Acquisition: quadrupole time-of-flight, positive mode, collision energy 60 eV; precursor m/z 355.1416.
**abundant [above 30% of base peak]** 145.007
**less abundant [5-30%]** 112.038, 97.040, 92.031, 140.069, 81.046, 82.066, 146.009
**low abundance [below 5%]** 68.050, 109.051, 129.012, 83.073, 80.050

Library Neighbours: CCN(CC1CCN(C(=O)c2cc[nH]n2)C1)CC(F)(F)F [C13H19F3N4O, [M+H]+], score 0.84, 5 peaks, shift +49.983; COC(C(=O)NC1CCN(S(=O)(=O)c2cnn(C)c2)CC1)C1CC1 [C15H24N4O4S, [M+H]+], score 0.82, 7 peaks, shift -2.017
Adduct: [M+H]+
Candidate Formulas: C17H23ClN2O4 (-0.9 ppm), C13H21F3N4O2S (+1.7 ppm), C15H27FO4S2 (+2.4 ppm), C8H22ClF3N8S (+4.1 ppm); 79 CHNOPSFCl formulas within 10 ppm
Formula: C13H21F3N4O2S
Fragments: 145.007 C4H5N2O2S+, 112.038 C3H5F3N+, 92.031 C3H4F2N+
Groups: tertiary amine, sulfonamide, pyrrolidine, pyrazole, trifluoromethyl
Smiles: CCN(CC1CCN(S(=O)(=O)c2cnn(C)c2)C1)CC(F)(F)F
